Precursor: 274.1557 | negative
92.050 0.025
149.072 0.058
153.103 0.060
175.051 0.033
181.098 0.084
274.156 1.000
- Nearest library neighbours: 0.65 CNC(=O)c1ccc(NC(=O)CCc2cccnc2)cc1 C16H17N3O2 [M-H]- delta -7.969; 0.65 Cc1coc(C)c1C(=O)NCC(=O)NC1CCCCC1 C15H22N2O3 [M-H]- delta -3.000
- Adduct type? [M-H]-
- Formula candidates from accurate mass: C15H21N3O2 (-1.5 ppm), C8H21N9S (-3.9 ppm), C8H18FN9O (+4.2 ppm); 5 CHNOPSFCl formulas within 5 ppm
- Elemental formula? C15H21N3O2
- What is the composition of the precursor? C15H20N3O2-
- Annotate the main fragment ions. 181.098 C9H13N2O2-, 175.051 C9H7N2O2-, 153.103 C8H13N2O-, 149.072 C8H9N2O-
- Double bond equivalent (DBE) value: 7
- What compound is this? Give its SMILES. Cc1ncccc1C(=O)NCC(=O)NC1CCCCC1
- Which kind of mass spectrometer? Orbitrap ID-X
- Collision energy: NCE 20
